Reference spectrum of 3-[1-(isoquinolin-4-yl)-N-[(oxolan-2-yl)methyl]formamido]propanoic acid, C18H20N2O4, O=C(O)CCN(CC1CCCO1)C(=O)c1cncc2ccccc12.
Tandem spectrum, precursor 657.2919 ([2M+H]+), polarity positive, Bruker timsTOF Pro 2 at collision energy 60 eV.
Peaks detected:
[(128.0481,12.1)|(156.0445,100.0)|(157.0400,2.0)|(164.0857,2.1)|(174.0543,14.0)|(329.1486,25.9)]
